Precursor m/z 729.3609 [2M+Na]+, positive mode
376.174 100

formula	C19H23N5O2
fragments	376.174 C19H23N5NaO2+
instrument	Bruker timsTOF Pro 2
collision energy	stepped 20/40/60 eV
ccs	264.7
